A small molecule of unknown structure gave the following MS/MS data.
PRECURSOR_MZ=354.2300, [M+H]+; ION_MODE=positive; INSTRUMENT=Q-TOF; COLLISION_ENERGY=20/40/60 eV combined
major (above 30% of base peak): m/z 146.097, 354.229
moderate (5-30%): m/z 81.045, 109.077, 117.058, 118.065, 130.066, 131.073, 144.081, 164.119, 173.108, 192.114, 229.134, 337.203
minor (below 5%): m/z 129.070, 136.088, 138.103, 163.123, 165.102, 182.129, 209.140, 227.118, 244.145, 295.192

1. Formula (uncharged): C20H27N5O
2. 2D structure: CCn1nccc1C1NC(=O)CCC1NC1CCc2cccnc2CC1
